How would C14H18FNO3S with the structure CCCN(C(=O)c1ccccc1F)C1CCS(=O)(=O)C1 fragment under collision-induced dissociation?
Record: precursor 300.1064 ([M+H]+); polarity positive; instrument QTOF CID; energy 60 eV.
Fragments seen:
74.016 9
75.023 18 C6H3+
95.030 100 C6H4F+
123.026 92
